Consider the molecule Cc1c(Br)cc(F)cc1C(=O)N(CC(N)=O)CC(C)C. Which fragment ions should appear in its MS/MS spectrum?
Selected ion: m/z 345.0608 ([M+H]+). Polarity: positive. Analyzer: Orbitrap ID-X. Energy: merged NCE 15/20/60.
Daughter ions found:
Product m/z:
107.0289 108.0367 186.9551 200.9711 202.9502 214.9505 300.0399 328.0344
Rel. Int.:
3 13 55 27 2 100 17 48
label:
[C7H4F+] [C7H5F+] [C7H5BrF+] - [C7H5BrFO+] [C8H5BrFO+] [C13H16BrFNO+] [C14H16BrFNO2+]
